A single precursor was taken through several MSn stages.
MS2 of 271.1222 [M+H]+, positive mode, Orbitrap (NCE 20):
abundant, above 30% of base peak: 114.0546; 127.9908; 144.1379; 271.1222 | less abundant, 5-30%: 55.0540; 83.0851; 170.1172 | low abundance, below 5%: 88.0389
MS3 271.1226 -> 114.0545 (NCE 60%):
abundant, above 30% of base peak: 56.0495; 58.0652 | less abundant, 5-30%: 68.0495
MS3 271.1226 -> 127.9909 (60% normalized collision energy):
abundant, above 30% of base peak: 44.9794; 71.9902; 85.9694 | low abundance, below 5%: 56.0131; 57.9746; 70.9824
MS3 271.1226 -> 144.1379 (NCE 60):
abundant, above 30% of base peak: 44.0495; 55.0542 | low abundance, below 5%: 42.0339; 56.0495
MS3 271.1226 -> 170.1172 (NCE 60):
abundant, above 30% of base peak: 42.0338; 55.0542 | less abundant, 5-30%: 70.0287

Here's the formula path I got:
C11H19N4O2S+ -(C6H11N3S)-> C5H8NO2+
C11H19N4O2S+ -(C8H17NO)-> C3H2N3OS+
C11H19N4O2S+ -(C3HN3OS)-> C8H18NO+
C11H19N4O2S+ -(C2H3N3S)-> C9H16NO2+
{"formula": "C11H18N4O2S", "smiles": "CC(C)CC1COCCN1C(=O)Nc1cnns1"}
